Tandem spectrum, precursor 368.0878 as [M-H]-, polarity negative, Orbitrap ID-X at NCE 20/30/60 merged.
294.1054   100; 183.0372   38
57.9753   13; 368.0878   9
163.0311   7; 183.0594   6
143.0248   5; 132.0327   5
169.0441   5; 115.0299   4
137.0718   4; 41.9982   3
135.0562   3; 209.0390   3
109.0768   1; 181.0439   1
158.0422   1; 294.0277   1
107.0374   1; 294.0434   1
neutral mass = 369.0959
candidate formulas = C9H21ClFN3O9 (+0.1 ppm), C13H21ClF5NOS (-0.5 ppm), C27H12FN (-0.8 ppm), C16H17F2N3O3S (-2.1 ppm), C10H16F5N3O6 (-2.3 ppm); 62 CHNOPSFCl formulas within 5 ppm
formula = C16H17F2N3O3S
fragments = 209.0390 C9H9N2O2S-; 183.0594 C8H11N2OS-; 169.0441 C7H9N2OS-; 137.0718 C7H9N2O-; 135.0562 C7H7N2O-; 57.9753 CNS-; 41.9982 CNO-
rdbe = 9
name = MMP-9-IN-1
smiles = CCCc1cc(=O)[nH]c(SCC(=O)Nc2ccc(OC(F)F)cc2)n1
